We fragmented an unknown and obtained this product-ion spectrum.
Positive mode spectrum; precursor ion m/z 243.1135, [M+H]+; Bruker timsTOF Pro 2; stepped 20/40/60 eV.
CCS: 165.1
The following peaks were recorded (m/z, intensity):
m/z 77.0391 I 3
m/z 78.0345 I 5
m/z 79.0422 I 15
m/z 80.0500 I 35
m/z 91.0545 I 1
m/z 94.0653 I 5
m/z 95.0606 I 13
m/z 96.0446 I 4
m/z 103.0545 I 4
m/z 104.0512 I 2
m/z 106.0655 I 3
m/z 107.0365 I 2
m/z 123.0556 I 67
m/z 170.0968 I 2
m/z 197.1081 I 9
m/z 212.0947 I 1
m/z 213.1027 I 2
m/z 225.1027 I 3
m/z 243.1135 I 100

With [M+H]+ as the ion type, we get M = 243.1135 - 1.0073 = 242.1062.
Exam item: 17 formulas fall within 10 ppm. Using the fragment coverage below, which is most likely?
C11H15FN2O3 -1.8 ppm, 88%
C14H14N2O2 +2.9 ppm, 96%
C9H15ClN6 +6.4 ppm, 45%
C7H11FN8O +9.2 ppm, 89%
Note: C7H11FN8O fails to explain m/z 197.1081, but C14H14N2O2 accounts for it as C13H13N2+.
Since C14H14N2O2 explains more fragment intensity than any rival, it was chosen (+2.9 ppm, RDBE 9).
Going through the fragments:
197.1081 C13H13N2+, loss of CH2O2
123.0556 C6H7N2O+, loss of C8H8O
103.0545 C8H7+, loss of C6H8N2O2
95.0606 C5H7N2+, loss of C9H8O2
80.0500 C5H6N+, loss of C9H9NO2
79.0422 C5H5N+, loss of C9H10NO2
78.0345 C5H4N+, loss of C9H11NO2
The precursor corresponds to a C14H14N2O2 species with structure c1cc(C(=O)NC(CO)c2ccccc2)ccn1.
